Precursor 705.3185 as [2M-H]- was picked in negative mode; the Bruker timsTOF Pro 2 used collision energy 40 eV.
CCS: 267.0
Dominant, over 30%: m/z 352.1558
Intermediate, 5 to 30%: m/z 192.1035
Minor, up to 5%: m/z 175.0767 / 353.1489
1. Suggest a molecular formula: C21H23NO4
2. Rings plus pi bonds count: 11
3. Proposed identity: 3-[(3,4-dihydro-2H-1-benzopyran-4-yl)formamido]-2-[(3-methylphenyl)methyl]propanoic acid
4. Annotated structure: Cc1cccc(CC(CNC(=O)C2CCOc3ccccc32)C(=O)O)c1
